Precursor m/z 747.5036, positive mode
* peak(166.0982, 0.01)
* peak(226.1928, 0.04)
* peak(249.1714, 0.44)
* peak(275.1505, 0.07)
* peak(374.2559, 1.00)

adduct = [2M+H]+
formula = C20H31N5O2
smiles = O=C(NC1CCCCC1)NC1CCN(C(=O)C2CCc3cn[nH]c3C2)CC1
name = 3-cyclohexyl-1-[1-(4,5,6,7-tetrahydro-1H-indazole-6-carbonyl)piperidin-4-yl]urea
instrument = Bruker timsTOF Pro 2
collision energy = stepped 20/40/60 eV
ccs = 285.0
